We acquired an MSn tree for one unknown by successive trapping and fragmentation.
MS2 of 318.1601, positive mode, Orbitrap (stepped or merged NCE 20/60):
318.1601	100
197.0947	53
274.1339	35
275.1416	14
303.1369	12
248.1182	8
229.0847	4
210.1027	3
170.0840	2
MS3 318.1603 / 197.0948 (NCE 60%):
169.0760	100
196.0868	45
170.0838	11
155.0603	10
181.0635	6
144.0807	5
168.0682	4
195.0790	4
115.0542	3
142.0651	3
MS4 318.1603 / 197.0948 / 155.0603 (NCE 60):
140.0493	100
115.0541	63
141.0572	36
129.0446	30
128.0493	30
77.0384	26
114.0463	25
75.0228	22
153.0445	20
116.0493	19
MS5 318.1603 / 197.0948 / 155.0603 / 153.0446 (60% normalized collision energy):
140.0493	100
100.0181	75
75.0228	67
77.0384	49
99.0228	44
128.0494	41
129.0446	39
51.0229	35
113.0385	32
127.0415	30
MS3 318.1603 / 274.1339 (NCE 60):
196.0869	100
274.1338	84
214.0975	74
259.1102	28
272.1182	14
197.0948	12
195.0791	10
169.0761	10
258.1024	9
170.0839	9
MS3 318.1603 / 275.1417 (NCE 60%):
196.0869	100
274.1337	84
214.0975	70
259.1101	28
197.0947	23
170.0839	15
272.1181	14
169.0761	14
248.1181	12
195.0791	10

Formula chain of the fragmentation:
C20H20N3O+, minus C8H9O gives C12H11N3+, minus C2H4N gives C10H7N2+, minus H2 gives C10H5N2+
C20H20N3O+, minus C2H4O gives C18H16N3+
C20H20N3O+, minus C2H3O gives C18H17N3+
Q: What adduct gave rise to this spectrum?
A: [M+H]+
Q: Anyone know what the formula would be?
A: C20H19N3O
Q: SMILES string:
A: COc1ccc(N2C(C)=Nc3ccc(C)c4nc(C)cc2c34)cc1
